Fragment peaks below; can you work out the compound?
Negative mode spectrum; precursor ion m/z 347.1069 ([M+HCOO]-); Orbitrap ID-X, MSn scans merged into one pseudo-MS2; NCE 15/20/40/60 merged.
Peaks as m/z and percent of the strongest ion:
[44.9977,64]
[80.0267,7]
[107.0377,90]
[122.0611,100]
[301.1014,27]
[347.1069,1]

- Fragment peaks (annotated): 301.1014 C16H17N2O2S-; 122.0611 C7H8NO-; 107.0377 C6H5NO-; 80.0267 C5H4O-
- Composition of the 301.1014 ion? C16H17N2O2S-
- Which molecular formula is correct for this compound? C16H18N2O2S
- double_bond_equivalents: 9
- What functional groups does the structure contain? methoxy; urea; benzene ring; thiophene
- Please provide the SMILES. COc1cccc(NC(=O)NCC2(c3cccs3)CC2)c1
